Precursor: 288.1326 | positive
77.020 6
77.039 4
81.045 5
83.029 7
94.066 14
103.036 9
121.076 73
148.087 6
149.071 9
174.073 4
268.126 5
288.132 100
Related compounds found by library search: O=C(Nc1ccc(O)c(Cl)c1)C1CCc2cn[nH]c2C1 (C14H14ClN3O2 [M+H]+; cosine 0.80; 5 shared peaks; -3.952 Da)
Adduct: [M+H]+
Determine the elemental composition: C13H16F3N3O
Notes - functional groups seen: amide; pyrazole; trifluoromethyl
In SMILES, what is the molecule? O=C(NCC1(C(F)(F)F)CC1)C1CCc2[nH]ncc2C1
Which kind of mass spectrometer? Bruker timsTOF Pro 2
CE: 20/40/60 eV combined
CCS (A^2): 166.6
